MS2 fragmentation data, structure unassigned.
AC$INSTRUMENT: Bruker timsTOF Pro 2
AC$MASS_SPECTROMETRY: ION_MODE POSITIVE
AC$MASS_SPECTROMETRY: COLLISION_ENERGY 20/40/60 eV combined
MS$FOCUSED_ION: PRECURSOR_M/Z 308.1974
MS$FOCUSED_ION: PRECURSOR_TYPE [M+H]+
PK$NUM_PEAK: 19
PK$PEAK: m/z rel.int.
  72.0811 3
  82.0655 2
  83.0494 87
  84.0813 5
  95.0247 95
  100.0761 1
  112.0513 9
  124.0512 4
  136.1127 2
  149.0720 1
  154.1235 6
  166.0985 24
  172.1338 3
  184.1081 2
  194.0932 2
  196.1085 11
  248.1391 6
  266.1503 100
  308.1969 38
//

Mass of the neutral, [M+H]+ basis: 308.1974 - 1.0073 = 307.1901 Da
Candidates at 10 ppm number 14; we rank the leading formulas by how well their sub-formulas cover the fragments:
C16H25N3O3 +1.7 ppm, 100%
C14H30NO4P -3.7 ppm, 67%
C14H24F3N3O +9.7 ppm, 65%
Taking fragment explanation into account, C16H25N3O3 ranks highest (+1.7 ppm; RDBE 6).
Sub-formulas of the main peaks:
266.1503 C13H20N3O3+, loss of propene (C3H6)
248.1391 C13H18N3O2+, loss of C3H8O
196.1085 C9H14N3O2+, loss of C7H12O
166.0985 C8H12N3O+, loss of C8H14O2
154.1235 C9H16NO+, loss of C7H10N2O2
124.0512 C5H6N3O+, loss of C11H20O2
95.0247 C4H3N2O+, loss of C12H23NO2
84.0813 C5H10N+, loss of C11H16N2O3
83.0494 C5H7O+, loss of C11H19N3O2
The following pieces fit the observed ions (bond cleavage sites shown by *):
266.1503 *n1nccc1C(=O)N1CC(CC)OC2(CCOC2)C1
95.0247 *C(=O)c1ccnn1*
83.0494 *CC1(*)CCOC1
Output: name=7-ethyl-9-[1-(propan-2-yl)-1H-pyrazole-5-carbonyl]-2,6-dioxa-9-azaspiro[4.5]decane; formula=C16H25N3O3; smiles=CCC1CN(C(=O)c2ccnn2C(C)C)CC2(CCOC2)O1
